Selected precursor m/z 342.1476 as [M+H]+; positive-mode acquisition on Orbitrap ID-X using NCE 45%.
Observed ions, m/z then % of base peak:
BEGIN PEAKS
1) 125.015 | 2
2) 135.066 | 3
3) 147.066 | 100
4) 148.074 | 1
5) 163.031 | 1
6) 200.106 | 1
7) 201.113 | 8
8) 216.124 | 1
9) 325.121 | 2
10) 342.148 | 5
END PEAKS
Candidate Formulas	C10H24ClN7O2S (+0.7 ppm), C16H16FN7O (+0.8 ppm), C18H20ClN5 (-1.2 ppm), C16H24NO5P (+3.3 ppm); 26 CHNOPSFCl formulas within 5 ppm
Formula	C18H20ClN5
Class	Organoheterocyclic compounds > Piperidines > Benzylpiperidines
Groups	primary amine, benzene ring, piperidine, pyrimidine, aryl chloride
Smiles	NC1(Cc2ccc(Cl)cc2)CCN(c2ncnc3[nH]ccc23)CC1
